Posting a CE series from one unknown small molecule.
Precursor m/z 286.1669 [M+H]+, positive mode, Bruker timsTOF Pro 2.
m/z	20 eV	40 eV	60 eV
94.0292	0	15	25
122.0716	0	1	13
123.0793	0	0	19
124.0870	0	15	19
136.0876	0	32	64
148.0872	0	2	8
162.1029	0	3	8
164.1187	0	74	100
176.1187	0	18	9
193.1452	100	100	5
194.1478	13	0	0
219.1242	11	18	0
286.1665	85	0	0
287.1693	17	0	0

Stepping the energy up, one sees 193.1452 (C10H17N4+) lose its lead to 164.1187 (C9H14N3+).
Top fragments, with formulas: 219.1242 C11H15N4O+, 193.1452 C10H17N4+, 176.1187 C10H14N3+, 164.1187 C9H14N3+, 136.0876 C7H10N3+, 124.0870 C6H10N3+, 122.0716 C6H8N3+, 94.0292 C5H4NO+. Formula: C15H19N5O. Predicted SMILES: O=C(c1ccc[nH]1)N1CCCC(c2nnc3n2CCC3)C1. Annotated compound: 1-(1H-pyrrole-2-carbonyl)-3-{5H,6H,7H-pyrrolo[2,1-c][1,2,4]triazol-3-yl}piperidine.
